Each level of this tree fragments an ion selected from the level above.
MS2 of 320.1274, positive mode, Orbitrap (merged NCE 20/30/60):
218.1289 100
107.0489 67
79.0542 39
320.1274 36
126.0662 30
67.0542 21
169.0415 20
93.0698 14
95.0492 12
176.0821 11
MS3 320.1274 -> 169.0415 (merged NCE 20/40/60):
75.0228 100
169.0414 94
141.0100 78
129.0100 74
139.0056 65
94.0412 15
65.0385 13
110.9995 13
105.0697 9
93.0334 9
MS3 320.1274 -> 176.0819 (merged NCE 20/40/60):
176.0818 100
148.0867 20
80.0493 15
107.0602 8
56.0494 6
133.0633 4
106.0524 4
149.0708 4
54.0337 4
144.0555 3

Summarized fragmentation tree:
C15H19ClN5O+ -(C6H9ClN2)-> C9H10N3O+
What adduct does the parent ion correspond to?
[M+H]+
Assigned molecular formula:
C15H18ClN5O
Output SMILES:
Cn1ccnc(N2C3CCC2CC(n2cc(Cl)cn2)C3)c1=O
